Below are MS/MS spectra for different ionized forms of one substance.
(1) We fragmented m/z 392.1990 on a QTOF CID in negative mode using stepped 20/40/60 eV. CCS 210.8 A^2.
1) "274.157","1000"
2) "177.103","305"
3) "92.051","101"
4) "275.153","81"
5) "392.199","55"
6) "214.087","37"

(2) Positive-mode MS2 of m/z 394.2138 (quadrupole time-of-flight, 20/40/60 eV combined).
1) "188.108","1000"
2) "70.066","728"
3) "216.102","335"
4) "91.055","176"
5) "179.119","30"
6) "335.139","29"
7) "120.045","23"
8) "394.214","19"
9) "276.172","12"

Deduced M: 393.2063 from 392.1990 as [M-H]-, 393.2065 from 394.2138 as [M+H]+.
Provide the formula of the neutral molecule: C23H27N3O3. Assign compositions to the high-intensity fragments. from the [M+H]+ precursor, 216.102 C13H14NO2+; 188.108 C12H14NO+; 91.055 C7H7+; 70.066 C4H8N+. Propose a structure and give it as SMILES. CC(C)NC(=O)c1ccc(NC(=O)C2CCCN2C(=O)Cc2ccccc2)cc1. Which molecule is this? 1-(2-phenylacetyl)-N-{4-[(propan-2-yl)carbamoyl]phenyl}pyrrolidine-2-carboxamide.
